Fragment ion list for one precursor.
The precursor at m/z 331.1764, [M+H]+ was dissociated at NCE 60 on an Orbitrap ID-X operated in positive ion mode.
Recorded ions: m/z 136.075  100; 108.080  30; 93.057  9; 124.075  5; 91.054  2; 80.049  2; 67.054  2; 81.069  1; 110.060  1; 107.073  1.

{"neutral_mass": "330.1692", "precursor_ion": "C17H23N4O3+", "fragments": "136.075 C8H10NO+; 108.080 C7H10N+; 93.057 C6H7N+", "formula": "C17H22N4O3", "rdbe": "9", "groups": "amide, pyridine, pyrazole", "smiles": "Cc1cc(C)c(CNC(=O)c2n[nH]c3c2CC(C)OC3C)c(=O)[nH]1"}
